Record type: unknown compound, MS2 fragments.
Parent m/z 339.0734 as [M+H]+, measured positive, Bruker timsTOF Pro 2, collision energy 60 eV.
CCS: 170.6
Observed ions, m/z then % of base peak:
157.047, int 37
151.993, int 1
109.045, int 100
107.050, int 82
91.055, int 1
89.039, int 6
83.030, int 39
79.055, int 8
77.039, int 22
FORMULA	C14H12F2N4O2S
SMILES	CN(Cc1cccc(OC(F)F)c1)c1nnc(-c2ccon2)s1
